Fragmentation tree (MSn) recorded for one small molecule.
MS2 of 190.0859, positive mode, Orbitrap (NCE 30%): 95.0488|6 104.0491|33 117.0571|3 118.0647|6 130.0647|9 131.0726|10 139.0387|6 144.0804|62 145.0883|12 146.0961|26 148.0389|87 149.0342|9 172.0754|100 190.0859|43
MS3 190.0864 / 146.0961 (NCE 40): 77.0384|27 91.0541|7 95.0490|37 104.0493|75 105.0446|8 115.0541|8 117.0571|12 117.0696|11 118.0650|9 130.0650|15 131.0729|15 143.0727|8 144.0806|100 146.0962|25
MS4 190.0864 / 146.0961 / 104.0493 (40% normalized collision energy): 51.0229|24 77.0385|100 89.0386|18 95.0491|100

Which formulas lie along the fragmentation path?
C11H12NO2+, minus CO2 gives C10H12N+, minus C3H6 gives C7H6N+
Which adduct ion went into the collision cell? [M+H]+
Elemental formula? C11H11NO2
In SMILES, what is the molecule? O=C(O)c1ccc(N2CC=CC2)cc1
